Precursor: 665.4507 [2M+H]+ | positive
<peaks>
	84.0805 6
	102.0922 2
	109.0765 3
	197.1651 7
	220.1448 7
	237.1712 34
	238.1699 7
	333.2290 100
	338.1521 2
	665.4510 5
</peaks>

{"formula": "C18H28N4O2", "smiles": "Cc1n[nH]c(C)c1CC(=O)N1CCCC(NC(=O)C2CCCC2)C1", "name": "N-[(3R)-1-[2-(3,5-dimethyl-1H-pyrazol-4-yl)acetyl]piperidin-3-yl]cyclopentanecarboxamide", "instrument": "Bruker timsTOF Pro 2", "collision_energy": "stepped 20/40/60 eV", "ccs": "265.4"}
